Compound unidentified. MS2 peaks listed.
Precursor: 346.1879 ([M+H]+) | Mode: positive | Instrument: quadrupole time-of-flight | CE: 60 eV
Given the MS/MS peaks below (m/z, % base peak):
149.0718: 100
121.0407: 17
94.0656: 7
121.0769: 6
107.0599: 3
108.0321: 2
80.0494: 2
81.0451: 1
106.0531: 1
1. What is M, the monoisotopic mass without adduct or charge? 345.1801
2. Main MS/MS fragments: 149.0718 C8H9N2O+, 121.0769 C7H9N2+, 121.0407 C6H5N2O+
3. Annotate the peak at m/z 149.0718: C8H9N2O+
4. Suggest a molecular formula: C17H23N5O3
5. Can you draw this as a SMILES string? CC(C)c1nnc(C2COCCN2C(=O)c2cnn3c2CCCC3)o1
6. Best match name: 3-[5-(propan-2-yl)-1,3,4-oxadiazol-2-yl]-4-{4H,5H,6H,7H-pyrazolo[1,5-a]pyridine-3-carbonyl}morpholine
